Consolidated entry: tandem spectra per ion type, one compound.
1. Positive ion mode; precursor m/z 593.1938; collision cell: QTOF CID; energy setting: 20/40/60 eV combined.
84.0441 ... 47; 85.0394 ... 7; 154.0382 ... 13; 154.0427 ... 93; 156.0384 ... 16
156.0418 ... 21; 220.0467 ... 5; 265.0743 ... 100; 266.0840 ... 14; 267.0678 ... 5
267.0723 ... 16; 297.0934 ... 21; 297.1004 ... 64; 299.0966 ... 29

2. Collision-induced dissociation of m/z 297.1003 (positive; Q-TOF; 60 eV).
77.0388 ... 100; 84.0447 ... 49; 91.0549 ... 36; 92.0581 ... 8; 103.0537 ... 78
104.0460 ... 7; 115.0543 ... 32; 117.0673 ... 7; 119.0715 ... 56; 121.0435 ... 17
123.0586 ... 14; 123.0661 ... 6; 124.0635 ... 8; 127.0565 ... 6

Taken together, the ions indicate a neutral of 296.0933 from 593.1938 as [2M+H]+, 296.0930 from 297.1003 as [M+H]+.
Q: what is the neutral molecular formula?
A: C14H17ClN2O3
Q: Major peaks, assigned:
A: from the [2M+H]+ precursor, 297.1004 C14H18ClN2O3+; 265.0743 C13H14ClN2O2+; 154.0427 C8H9ClN+; 85.0394 C3H5N2O+; 84.0441 C4H6NO+
Q: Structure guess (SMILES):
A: c1(C(CNC(=O)C2CCC(=O)N2)OC)cccc(Cl)c1
